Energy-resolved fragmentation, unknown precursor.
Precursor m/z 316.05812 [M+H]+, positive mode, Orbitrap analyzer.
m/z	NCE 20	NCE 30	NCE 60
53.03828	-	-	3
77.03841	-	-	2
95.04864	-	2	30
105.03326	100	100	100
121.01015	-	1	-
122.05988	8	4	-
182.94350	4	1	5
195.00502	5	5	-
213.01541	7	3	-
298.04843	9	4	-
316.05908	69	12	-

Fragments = 105.03326 C7H5O+
Formula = C15H13N3OS2
Smiles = c1ccccc1C(=O)NC(=S)Nc1sc(C)c(C)c1C#N
